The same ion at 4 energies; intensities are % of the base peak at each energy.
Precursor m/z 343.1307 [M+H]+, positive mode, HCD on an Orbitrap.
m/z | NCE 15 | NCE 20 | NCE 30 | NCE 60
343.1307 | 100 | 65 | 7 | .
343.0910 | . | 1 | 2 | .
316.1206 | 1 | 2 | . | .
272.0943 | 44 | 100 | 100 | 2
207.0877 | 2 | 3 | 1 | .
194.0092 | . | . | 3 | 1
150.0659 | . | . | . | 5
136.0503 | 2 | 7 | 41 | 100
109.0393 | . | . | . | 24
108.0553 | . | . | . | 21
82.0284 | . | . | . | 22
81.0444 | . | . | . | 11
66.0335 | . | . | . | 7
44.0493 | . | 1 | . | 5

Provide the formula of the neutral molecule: C16H15FN6O2. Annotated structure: CNC(=O)CN(C)c1ncncc1-c1nc(-c2ccccc2F)no1.
